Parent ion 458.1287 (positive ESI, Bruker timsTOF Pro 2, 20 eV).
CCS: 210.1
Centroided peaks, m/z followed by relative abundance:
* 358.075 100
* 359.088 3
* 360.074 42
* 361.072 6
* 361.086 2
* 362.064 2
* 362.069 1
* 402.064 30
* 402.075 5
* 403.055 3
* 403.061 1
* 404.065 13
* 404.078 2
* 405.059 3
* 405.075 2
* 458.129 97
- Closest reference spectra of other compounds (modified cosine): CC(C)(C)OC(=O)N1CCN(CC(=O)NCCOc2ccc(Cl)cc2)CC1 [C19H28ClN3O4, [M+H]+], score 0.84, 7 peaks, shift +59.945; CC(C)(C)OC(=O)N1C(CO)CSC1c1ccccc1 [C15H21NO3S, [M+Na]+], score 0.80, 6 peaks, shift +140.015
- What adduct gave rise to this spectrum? [M+Na]+
- Formulas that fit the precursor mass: C14H32Cl2N5O2PS (+0.8 ppm), C21H26ClN3O3S (+2.6 ppm), C17H27F5NO2PS (-5.9 ppm), C14H25N7O5S2 (+8.3 ppm); 209 CHNOPSFCl formulas within 10 ppm
- Which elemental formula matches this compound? C21H26ClN3O3S
- Functional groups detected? amide, carbamate, benzene ring, pyrrolidine, thiazole, aryl chloride
- In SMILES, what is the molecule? CC1CC(CNC(=O)OC(C)(C)C)CN1C(=O)c1csc(-c2ccc(Cl)cc2)n1
